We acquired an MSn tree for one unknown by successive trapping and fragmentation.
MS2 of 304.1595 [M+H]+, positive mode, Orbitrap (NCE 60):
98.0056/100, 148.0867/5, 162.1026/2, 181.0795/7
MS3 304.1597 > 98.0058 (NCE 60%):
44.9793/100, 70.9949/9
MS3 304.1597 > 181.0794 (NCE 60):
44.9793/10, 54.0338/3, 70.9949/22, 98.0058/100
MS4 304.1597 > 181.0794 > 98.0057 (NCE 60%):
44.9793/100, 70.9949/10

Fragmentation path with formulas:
C15H22N5S+ -(C11H18N4)-> C4H4NS+
C15H22N5S+ -(C6H9N3)-> C9H13N2S+ -(C5H9N)-> C4H4NS+
FORMULA	C15H21N5S
SMILES	Cc1cnc(N(C)C2CCCN(Cc3cncs3)C2)nc1
NAME	N,5-dimethyl-N-{1-[(1,3-thiazol-5-yl)methyl]piperidin-3-yl}pyrimidin-2-amine
